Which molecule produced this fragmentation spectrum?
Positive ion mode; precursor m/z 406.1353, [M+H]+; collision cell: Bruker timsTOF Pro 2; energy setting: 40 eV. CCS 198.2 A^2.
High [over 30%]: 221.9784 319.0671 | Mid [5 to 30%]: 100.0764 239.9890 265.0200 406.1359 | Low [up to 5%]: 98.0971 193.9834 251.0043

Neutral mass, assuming [M+H]+: 406.1353 - 1.0073 = 405.1280 Da.
Of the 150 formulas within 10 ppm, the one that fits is C20H24ClN3O2S (+0.6 ppm, RDBE 10).
Main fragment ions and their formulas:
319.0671 C16H16ClN2OS+, loss of morpholine (C4H9NO)
265.0200 C12H10ClN2OS+, loss of C8H15NO
221.9784 C10H5ClNOS+, loss of C10H20N2O
100.0764 C5H10NO+, loss of C15H15ClN2OS; methylene-morpholinium
The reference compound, O=C(c1csc(-c2ccc(Cl)cc2)n1)N1CCCC(CN2CCOCC2)C1, has the formula C20H24ClN3O2S.
Record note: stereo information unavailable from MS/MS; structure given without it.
